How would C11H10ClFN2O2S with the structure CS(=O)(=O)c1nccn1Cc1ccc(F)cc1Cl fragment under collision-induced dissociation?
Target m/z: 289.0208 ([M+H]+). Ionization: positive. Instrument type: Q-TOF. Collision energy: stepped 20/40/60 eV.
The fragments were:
|Ion m/z|relative abundance|
|-----|-----|
|83.0295|3|
|107.0296|12|
|108.0371|8|
|116.9906|3|
|143.0063|100|
Collision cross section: 155.4
